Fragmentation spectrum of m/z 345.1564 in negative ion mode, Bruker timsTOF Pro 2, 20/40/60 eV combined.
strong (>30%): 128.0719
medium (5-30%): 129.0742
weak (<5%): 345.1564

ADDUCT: [M-H]-
FORMULA: C17H22N4O4
PRECURSOR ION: C17H21N4O4-
RDBE: 9
GROUPS: carboxylic acid, methoxy, urea, benzene ring, piperidine, imidazole
SMILES: COc1ccc2c(c1)nc(CNC(=O)N1CCCC(C(=O)O)C1)n2C
